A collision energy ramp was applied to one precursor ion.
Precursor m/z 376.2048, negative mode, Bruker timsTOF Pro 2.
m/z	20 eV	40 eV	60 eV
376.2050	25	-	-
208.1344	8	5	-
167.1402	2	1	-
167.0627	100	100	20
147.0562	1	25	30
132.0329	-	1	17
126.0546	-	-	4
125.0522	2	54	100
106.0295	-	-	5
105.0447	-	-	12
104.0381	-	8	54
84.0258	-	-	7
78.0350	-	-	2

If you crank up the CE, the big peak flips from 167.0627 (C8H8FN2O-) to 125.0522 (C6H6FN2-).
- Which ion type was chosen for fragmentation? [M-H]-
- Assign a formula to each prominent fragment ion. 167.0627 C8H8FN2O-; 147.0562 C8H7N2O-; 132.0329 C7H4N2O-; 125.0522 C6H6FN2-; 104.0381 C6H4N2-
- Anyone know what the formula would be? C20H28FN3O3
- Any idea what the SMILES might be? c1c(NC(=O)C2(CC(=O)NC(C)(C)C)CCCC2)ccc(F)c1NC(C)=O
